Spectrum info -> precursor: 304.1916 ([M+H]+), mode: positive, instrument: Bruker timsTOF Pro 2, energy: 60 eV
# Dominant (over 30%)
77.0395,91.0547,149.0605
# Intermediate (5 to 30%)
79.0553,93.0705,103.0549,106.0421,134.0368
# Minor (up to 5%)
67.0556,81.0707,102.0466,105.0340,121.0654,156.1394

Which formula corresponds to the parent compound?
C18H25NO3
Title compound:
5-ethyl-2-[3-(oxan-4-yl)pyrrolidine-1-carbonyl]phenol
Enter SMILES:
CCc1ccc(C(=O)N2CCC(C3CCOCC3)C2)c(O)c1
